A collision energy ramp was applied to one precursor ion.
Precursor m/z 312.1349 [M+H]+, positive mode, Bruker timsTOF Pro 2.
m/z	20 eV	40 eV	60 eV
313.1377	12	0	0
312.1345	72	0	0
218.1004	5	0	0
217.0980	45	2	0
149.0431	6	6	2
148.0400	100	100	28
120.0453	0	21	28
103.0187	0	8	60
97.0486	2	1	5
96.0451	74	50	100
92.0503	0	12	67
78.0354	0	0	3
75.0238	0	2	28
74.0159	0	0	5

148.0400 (C8H6NO2+) dominates at low energy and 96.0451 (C5H6NO+) at high energy.
{"fragments": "217.0980 C12H13N2O2+, 148.0400 C8H6NO2+, 120.0453 C7H6NO+, 103.0187 C7H3O+, 96.0451 C5H6NO+, 92.0503 C6H6N+, 75.0238 C6H3+", "formula": "C17H17N3O3", "smiles": "NC(=O)c1cccc(C(=O)N2CCC(Oc3ccncc3)C2)c1", "name": "3-[(3R)-3-(pyridin-4-yloxy)pyrrolidine-1-carbonyl]benzamide"}
